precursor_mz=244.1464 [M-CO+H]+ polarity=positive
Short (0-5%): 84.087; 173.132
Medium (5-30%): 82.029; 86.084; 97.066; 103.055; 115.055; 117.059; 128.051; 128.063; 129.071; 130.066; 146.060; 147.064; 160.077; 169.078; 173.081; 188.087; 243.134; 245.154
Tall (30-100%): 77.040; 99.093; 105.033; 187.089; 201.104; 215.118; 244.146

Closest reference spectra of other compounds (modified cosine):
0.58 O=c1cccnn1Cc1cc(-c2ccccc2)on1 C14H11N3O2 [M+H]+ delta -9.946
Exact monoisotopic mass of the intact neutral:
271.1321
Candidate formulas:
C8H17N9S (+4.7 ppm), C15H17N3O2 (+7.2 ppm), C20H17N (-7.6 ppm); 19 CHNOPSFCl formulas within 10 ppm
What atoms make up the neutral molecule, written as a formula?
C15H17N3O2
Major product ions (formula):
215.118 C13H15N2O+, 201.104 C12H13N2O+, 187.089 C11H11N2O+, 99.093 C5H11N2+, 77.040 C6H5+
Which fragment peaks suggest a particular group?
77.040 = phenyl
So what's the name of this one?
6-methyl-4-[(5-phenyl-1,2-oxazol-3-yl)methyl]piperazin-2-one
Structure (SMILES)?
O=C1CN(Cc2cc(-c3ccccc3)on2)CC(C)N1
Instrument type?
Bruker timsTOF Pro 2
Collision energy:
stepped 20/40/60 eV
CCS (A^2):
158.4
